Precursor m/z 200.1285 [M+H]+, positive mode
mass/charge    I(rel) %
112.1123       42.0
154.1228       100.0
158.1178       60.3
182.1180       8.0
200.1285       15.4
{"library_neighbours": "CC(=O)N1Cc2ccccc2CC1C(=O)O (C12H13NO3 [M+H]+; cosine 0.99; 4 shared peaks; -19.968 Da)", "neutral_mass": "199.1208", "candidate_formulas": "C10H17NO3 (+1.9 ppm)", "formula": "C10H17NO3", "smiles": "CC(=O)NC1(C(=O)O)CCCCCC1", "instrument": "Orbitrap ID-X", "collision_energy": "NCE 15%"}
